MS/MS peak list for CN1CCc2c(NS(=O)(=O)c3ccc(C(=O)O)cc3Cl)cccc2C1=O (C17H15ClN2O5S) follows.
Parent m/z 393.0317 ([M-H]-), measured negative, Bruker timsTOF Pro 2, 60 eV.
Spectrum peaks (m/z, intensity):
# m/z, intensidad %, asignación
75.0244, 60, C6H3-
111.0004, 10, C6H4Cl-
116.0495, 3, C8H6N-
119.0138, 72, C7H3O2-
126.9950, 19, C6H4ClO-
158.0480, 37, 
173.0723, 100, C10H9N2O-
175.0884, 7, C10H11N2O-
177.0577, 6, 
190.0658, 4, 
192.0810, 19, 
201.0481, 4, 
219.0560, 67, 
221.0843, 4, 
232.0643, 11, 
233.0727, 25, 
247.0886, 5, 
263.0460, 4, 
CCS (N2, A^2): 187.1
